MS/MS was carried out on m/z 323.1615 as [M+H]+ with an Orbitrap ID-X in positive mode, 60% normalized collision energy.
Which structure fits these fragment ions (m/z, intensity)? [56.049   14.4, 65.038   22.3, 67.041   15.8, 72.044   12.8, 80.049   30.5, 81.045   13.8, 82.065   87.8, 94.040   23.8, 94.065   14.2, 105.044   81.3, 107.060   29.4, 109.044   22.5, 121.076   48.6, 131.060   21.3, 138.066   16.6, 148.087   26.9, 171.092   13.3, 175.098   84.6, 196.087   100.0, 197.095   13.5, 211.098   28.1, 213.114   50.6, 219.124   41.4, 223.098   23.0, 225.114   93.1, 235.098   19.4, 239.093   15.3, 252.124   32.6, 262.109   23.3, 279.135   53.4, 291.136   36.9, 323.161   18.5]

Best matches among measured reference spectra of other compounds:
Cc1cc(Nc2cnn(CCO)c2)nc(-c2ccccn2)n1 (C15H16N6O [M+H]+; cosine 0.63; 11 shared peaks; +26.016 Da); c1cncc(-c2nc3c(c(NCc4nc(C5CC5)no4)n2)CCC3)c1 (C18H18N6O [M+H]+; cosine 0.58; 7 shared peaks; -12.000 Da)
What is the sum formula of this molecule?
C17H18N6O
Structure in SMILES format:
OCCn1cc(Nc2nc(-c3cccnc3)nc3c2CCC3)cn1
